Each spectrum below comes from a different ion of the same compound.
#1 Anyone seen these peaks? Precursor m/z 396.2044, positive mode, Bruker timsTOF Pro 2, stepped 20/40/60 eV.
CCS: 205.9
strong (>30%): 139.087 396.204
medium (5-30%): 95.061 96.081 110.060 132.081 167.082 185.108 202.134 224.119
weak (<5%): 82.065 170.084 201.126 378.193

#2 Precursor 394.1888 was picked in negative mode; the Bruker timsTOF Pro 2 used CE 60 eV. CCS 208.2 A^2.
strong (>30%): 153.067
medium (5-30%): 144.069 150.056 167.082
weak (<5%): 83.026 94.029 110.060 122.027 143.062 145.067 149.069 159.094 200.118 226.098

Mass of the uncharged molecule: 395.1971 from 396.2044 as [M+H]+; 395.1961 from 394.1888 as [M-H]-.
{"formula": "C21H25N5O3", "fragments": "from the [M+H]+ precursor, 202.134 C12H16N3+, 185.108 C12H13N2+, 167.082 C8H11N2O2+, 139.087 C7H11N2O+, 96.081 C6H10N+", "smiles": "Cc1ccc(-n2nc(C)c(NC(=O)CN3C(=O)NC4(CCCC4)C3=O)c2C)cc1"}
